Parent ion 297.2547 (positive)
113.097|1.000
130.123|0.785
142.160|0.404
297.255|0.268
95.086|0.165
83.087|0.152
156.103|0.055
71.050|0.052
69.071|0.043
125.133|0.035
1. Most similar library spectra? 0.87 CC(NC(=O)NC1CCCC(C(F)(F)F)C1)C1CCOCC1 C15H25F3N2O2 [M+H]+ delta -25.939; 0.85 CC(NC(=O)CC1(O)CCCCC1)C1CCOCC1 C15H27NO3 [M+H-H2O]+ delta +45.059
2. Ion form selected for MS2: [M+H]+
3. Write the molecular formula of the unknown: C17H32N2O2
4. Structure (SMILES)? CC1CC(C)CC(CNC(=O)NCC2CCOCC2C)C1
5. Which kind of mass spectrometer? Bruker timsTOF Pro 2
6. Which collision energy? 20/40/60 eV combined
7. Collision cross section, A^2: 178.9
